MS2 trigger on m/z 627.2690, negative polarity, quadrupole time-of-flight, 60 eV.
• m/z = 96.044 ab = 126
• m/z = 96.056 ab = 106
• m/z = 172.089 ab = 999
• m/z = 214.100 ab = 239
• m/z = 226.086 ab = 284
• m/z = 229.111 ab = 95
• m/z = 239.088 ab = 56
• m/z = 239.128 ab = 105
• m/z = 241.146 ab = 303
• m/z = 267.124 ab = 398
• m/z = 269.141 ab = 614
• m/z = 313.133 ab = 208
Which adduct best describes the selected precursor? [2M-H]-
Identify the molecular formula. C16H18N4O3
Any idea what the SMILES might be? Cc1nc(C)n(-c2ccc(C(=O)N(CC(=O)O)C3CC3)cc2)n1
